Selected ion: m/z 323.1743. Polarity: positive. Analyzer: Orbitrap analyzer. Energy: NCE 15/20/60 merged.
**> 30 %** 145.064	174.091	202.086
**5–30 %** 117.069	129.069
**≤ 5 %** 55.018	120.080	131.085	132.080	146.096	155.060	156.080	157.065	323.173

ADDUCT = [M+H]+
FORMULA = C20H22N2O2
SMILES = Cc1ccc(NC(=O)CN2CC(c3ccccc3)CC2=O)cc1C
NAME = N-(3,4-dimethylphenyl)-2-(2-oxo-4-phenyl-1-pyrrolidinyl)acetamide
